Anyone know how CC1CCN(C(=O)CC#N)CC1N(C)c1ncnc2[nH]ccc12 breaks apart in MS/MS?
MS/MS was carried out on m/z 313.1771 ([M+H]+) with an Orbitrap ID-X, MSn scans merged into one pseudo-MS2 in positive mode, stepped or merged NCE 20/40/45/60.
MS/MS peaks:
	(56.0494 5) "C3H6N+"
	(64.0181 9) "C4H2N+"
	(81.0446 7) "C4H5N2+"
	(81.0697 5) "C6H9+"
	(93.0446 4) "C5H5N2+"
	(98.0963 18) "C6H12N+"
	(105.0446 7) "C6H5N2+"
	(107.0477 21) "C5H5N3+"
	(118.0398 6) "C6H4N3+"
	(122.0712 4) "C6H8N3+"
	(132.0555 5) "C7H6N3+"
	(134.0586 7) "C6H6N4+"
	(149.0820 100) "C7H9N4+"
	(173.0821 20) "C9H9N4+"
	(313.1772 67) "C16H21N6O+"
